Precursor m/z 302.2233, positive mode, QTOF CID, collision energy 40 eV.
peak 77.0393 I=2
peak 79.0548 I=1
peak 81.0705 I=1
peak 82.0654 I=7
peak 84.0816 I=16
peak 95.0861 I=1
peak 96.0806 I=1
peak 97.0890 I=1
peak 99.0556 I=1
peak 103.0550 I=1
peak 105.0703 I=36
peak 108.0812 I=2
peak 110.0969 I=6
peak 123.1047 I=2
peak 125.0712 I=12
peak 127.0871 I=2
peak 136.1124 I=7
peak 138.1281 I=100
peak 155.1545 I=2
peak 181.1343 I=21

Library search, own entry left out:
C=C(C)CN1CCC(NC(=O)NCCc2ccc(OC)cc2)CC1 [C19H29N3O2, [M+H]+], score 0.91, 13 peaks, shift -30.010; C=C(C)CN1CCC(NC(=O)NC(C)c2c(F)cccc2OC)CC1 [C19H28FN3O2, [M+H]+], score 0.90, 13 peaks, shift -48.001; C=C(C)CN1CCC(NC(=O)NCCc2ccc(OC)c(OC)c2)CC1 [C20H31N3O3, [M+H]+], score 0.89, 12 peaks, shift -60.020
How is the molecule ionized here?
[M+H]+
Molecular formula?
C18H27N3O
Notes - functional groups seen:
tertiary amine; urea; benzene ring; piperidine
Suggested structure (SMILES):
C(C)(NC(=O)NC1CCN(CC(=C)C)CC1)c1ccccc1
